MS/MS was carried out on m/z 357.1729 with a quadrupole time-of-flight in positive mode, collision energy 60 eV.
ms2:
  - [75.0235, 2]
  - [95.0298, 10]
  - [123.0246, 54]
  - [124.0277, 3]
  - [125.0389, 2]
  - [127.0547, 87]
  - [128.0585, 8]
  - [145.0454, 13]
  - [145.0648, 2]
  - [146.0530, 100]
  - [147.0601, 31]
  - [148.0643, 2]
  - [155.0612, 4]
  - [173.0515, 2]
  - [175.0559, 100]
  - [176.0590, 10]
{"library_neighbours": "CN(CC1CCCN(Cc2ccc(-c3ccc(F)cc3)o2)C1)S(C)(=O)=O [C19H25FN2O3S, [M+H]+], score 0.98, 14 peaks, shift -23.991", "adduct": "[M+H]+", "formula": "C19H21FN4O2", "smiles": "COC1CN(Cc2ccc(-c3ccccc3F)o2)CC1c1cn(C)nn1"}
